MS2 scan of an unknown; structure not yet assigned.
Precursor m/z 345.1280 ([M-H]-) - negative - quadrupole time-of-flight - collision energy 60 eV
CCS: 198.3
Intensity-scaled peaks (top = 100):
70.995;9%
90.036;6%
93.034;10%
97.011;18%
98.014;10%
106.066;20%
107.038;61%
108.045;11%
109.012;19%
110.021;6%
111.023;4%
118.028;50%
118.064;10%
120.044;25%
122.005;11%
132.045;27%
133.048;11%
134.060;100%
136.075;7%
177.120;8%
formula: C18H22N2O3S
groups: carboxylic acid; methoxy; tertiary amine; aniline nitrogen; benzene ring; piperazine; thiophene
smiles: COc1ccccc1N1CCN(Cc2cc(C(=O)O)sc2C)CC1
